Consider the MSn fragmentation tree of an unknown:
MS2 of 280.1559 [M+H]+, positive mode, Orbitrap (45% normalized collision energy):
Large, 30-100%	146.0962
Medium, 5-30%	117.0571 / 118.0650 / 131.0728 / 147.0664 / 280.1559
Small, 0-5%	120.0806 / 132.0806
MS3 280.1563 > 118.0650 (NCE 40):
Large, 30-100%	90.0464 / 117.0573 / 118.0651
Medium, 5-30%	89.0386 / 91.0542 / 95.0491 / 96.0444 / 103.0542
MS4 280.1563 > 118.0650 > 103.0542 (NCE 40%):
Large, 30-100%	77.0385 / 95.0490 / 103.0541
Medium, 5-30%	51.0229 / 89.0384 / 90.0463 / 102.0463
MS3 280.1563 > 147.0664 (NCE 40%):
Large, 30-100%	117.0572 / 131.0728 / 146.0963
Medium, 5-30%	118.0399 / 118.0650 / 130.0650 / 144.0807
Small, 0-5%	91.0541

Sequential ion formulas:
C16H18N5+ -(C8H10N4)-> C8H8N+ -(HN)-> C8H7+
C16H18N5+ -(C9H11N)-> C7H7N4+
Formula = C16H17N5
Smiles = c1ccc(C2CCN(c3ncnc4[nH]ccc34)CC2)nc1
